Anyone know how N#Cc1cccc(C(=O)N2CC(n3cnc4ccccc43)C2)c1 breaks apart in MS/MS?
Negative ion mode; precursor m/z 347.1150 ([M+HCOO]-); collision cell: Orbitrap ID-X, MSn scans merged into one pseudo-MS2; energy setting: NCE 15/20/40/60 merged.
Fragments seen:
strong (>30%): 301.1007 44.9977 41.9984
medium (5-30%): 217.0979 91.0553
